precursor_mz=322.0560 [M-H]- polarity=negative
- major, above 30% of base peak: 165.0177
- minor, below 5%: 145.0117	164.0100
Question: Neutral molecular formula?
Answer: C15H14FNO4S
Question: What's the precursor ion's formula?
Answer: C15H13FNO4S-
Question: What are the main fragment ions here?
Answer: 165.0177 C9H6FS-
Question: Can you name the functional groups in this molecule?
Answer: carboxylic acid, amide, benzene ring, morpholine, thiophene, aryl fluoride
Question: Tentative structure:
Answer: Cc1c(C(=O)N2CCOCC2C(=O)O)sc2cccc(F)c12
Question: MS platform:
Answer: Bruker timsTOF Pro 2
Question: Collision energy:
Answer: 40 eV
Question: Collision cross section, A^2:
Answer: 249.0
